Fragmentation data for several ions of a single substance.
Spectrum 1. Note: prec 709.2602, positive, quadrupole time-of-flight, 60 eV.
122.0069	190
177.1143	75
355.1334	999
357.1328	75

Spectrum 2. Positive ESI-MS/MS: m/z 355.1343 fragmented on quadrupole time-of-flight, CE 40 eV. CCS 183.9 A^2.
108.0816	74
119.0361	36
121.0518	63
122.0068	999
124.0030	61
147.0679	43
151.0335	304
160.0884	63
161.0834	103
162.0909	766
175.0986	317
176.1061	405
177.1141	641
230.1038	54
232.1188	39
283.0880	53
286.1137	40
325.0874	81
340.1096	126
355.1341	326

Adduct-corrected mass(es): 354.1265 from 709.2602 as [2M+H]+, 354.1270 from 355.1343 as [M+H]+.
- Formula: C17H18N6OS
- Which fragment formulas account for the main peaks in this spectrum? from the [2M+H]+ precursor, 355.1334 C17H19N6OS+; 177.1143 C9H13N4+; 122.0069 C6H4NS+
- Assigned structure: CN(Cc1cc(C#N)cs1)C(=O)c1cc(C(C)(C)C)n2ncnc2n1
